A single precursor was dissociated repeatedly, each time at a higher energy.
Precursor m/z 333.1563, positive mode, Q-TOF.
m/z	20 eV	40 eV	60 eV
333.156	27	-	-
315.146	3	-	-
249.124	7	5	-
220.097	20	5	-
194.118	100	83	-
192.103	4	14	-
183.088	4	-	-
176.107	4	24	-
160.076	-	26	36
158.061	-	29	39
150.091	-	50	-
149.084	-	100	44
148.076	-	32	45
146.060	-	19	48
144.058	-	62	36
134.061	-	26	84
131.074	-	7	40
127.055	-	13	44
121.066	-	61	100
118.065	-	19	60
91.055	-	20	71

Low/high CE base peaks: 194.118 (C11H16NO2+) / 121.066 (C8H9O+).
Q: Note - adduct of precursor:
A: [M+H]+
Q: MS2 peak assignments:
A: 220.097 C12H14NO3+, 194.118 C11H16NO2+, 192.103 C11H14NO2+, 176.107 C11H14NO+, 160.076 C10H10NO+, 158.061 C10H8NO+, 150.091 C9H12NO+, 149.084 C7H9N4+
Q: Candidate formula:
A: C16H20N4O4
Q: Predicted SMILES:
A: COc1cccc(C2CN(C(=O)NCc3nonc3C)CCO2)c1
